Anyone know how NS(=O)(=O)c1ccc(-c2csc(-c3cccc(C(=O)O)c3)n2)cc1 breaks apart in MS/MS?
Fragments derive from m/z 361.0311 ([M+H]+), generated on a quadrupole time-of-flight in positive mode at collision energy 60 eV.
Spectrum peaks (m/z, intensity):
mass=89.0393, height=7.5 "C7H5+" / mass=90.0466, height=7.4 / mass=108.0040, height=3.8 / mass=133.0113, height=4.0 / mass=134.0191, height=100.0 / mass=234.0376, height=2.9 "C15H8NS+" / mass=235.0454, height=2.1 / mass=236.0536, height=3.2 "C15H10NS+" / mass=280.0427, height=6.6 "C16H10NO2S+" / mass=281.0502, height=5.8 "C16H11NO2S+"
CCS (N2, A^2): 250.6
